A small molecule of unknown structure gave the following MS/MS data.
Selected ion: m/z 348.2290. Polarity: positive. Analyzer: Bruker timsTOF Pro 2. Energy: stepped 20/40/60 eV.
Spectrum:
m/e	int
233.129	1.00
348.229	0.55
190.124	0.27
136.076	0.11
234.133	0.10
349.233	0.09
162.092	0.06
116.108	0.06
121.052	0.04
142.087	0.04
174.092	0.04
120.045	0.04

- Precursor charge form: [M+H]+
- Chemical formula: C19H29N3O3
- Annotation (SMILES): COc1ccccc1N1CCC(NC(=O)N2CCCC(CO)C2)CC1
